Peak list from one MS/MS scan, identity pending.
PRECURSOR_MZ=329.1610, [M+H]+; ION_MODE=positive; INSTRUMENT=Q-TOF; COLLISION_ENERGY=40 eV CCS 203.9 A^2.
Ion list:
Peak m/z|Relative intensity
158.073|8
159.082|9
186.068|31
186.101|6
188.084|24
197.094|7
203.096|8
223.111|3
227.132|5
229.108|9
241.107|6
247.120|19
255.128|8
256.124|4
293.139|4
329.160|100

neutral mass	328.1535
formula	C17H20N4O3
smiles	CNc1ncnc2cc(C(=O)N3CCOC4CCOCC43)ccc12
